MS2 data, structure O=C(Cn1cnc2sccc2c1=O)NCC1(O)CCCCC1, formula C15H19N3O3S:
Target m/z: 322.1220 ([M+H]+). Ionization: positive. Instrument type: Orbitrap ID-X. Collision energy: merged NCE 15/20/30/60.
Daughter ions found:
193.0067 100 C8H5N2O2S+
135.0011 50 C6H3N2S+
165.0118 34 C7H5N2OS+
183.0224 27
304.1119 22 C15H18N3O2S+
95.0855 11 C7H11+
153.0117 10 C6H5N2OS+
67.0542 9 C5H7+
322.1218 7 C15H20N3O3S+
210.0335 5 C8H8N3O2S+
110.0709 5
112.1121 3 C7H14N+
55.0542 3 C4H7+
111.0787 3
93.0699 2 C7H9+
